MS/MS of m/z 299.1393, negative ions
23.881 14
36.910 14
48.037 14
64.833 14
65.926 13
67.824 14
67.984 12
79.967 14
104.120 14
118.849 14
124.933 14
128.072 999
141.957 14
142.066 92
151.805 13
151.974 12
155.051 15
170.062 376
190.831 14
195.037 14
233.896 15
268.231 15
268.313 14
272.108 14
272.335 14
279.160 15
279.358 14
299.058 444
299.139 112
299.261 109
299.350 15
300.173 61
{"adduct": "[M-H]-", "formula": "C17H20N2O3", "precursor_ion": "C17H19N2O3-", "name": "1-[2-(6-methyl-1H-indol-3-yl)acetyl]piperidine-3-carboxylic acid", "smiles": "Cc1ccc2c(CC(=O)N3CCCC(C(=O)O)C3)c[nH]c2c1", "instrument": "Bruker timsTOF Pro 2", "collision_energy": "20/40/60 eV combined", "ccs": "177.6"}
